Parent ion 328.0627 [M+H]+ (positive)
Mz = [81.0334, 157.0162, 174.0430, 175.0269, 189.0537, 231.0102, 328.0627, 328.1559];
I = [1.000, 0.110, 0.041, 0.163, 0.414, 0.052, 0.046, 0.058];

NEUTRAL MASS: 327.0557
FORMULA: C12H14ClN5O2S
FRAGMENTS: 231.0102 C7H8ClN4OS+, 189.0537 C6H10ClN4O+, 174.0430 C6H9ClN3O+, 157.0162 C6H6ClN2O+, 81.0334 C5H5O+
SMILES: Cc1c(Cl)c(C(=O)NNC(=S)NCc2ccco2)nn1C
INSTRUMENT: Orbitrap ID-X
COLLISION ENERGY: NCE 20%
